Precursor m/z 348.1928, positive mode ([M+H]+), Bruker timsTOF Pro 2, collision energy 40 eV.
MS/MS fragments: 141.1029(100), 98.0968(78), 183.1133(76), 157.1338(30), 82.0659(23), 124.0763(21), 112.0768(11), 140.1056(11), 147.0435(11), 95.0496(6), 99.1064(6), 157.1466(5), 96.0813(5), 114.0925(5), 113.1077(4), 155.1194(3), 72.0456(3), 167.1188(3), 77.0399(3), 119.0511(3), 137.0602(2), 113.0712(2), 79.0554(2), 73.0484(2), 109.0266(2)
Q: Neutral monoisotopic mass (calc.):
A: 347.1845
Q: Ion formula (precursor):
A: C18H26N3O4+
Q: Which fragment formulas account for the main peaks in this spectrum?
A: 183.1133 C9H15N2O2+, 157.1338 C8H17N2O+, 141.1029 C7H13N2O+, 98.0968 C6H12N+, 82.0659 C5H8N+
Q: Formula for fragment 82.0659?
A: C5H8N+
Q: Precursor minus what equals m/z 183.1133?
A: C9H11NO2
Q: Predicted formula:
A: C18H25N3O4
Q: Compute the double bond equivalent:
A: 8
Q: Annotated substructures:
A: amide, urea, benzene ring, piperidine
Q: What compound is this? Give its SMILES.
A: C1CN(C(=O)NCC2COc3ccccc3O2)CCC1CNC(C)=O
Q: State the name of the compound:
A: N-[(2,3-dihydro-1,4-benzodioxin-2-yl)methyl]-4-(acetamidomethyl)piperidine-1-carboxamide
